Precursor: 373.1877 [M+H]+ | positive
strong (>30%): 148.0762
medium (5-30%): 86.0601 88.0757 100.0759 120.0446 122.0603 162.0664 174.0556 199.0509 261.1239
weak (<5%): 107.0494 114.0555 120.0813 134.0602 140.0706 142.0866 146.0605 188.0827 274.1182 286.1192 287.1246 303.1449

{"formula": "C19H24N4O4", "fragments": "261.1239 C14H17N2O3+, 199.0509 C11H7N2O2+, 174.0556 C10H8NO2+, 162.0664 C8H8N3O+, 148.0762 C9H10NO+, 122.0603 C7H8NO+, 120.0446 C7H6NO+, 100.0759 C5H10NO+", "groups": "amide; aniline nitrogen; benzene ring; morpholine", "smiles": "CCCc1nc(CN2CC(C(=O)N3CCOCC3)Oc3ccccc32)no1", "instrument": "Bruker timsTOF Pro 2", "collision_energy": "40 eV", "ccs": "184.3"}
